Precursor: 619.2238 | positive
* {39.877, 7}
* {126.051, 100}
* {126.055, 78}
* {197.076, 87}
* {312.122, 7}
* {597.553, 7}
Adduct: [2M+Na]+
Formula: C13H18N2O6
Precursor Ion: C26H36N4NaO12+
Rdbe: 6
Smiles: COC(=O)c1cc(CNC(=O)N(C)CCC(=O)O)oc1C
Instrument: Bruker timsTOF Pro 2
Collision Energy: 60 eV
Ccs: 226.9
